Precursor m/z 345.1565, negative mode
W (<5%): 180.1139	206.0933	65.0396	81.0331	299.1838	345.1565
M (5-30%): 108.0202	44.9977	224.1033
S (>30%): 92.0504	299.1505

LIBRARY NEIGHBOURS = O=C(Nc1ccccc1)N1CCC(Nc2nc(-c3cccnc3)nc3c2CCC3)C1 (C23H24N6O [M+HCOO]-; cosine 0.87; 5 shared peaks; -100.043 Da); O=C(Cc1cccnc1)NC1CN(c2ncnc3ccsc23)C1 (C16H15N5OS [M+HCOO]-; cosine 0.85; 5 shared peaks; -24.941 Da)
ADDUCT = [M+HCOO]-
FORMULA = C16H20N4O2
SMILES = c1nn(CC2CCOCC2)cc1NC(=O)Nc1ccccc1
INSTRUMENT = Orbitrap ID-X, MSn scans merged into one pseudo-MS2
COLLISION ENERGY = merged NCE 15/20/40/60
